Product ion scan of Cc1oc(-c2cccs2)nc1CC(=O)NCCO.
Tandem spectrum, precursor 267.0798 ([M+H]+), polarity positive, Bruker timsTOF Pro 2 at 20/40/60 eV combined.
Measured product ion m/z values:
MINOR	122.061 / 140.072 / 164.017 / 205.044
INTERMEDIATE	110.991 / 206.028 / 224.039 / 267.080
DOMINANT	110.007 / 178.033 / 249.070
